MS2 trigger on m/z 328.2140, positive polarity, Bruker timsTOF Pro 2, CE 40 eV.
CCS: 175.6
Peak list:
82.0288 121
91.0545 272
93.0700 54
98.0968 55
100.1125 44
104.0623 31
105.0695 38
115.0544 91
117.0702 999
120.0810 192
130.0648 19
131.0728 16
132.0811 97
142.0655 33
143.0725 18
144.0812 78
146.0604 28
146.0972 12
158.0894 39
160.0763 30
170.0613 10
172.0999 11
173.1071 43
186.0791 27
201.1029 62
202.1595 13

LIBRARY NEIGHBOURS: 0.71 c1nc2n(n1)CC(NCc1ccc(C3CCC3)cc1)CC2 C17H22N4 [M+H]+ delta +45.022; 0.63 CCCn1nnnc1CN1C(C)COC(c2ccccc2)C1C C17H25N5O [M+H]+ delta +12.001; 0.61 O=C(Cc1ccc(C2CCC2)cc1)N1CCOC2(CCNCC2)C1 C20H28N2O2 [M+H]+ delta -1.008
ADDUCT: [M+H]+
FORMULA: C18H25N5O
PRECURSOR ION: C18H26N5O+
FRAGMENTS: 201.1029 C12H13N2O+, 144.0812 C10H10N+, 132.0811 C9H10N+, 120.0810 C8H10N+, 117.0702 C9H9+, 115.0544 C9H7+, 98.0968 C6H12N+, 91.0545 C7H7+
SMILES: CC1CCN(Cc2ccc(CNC(=O)c3cnnn3C)cc2)CC1
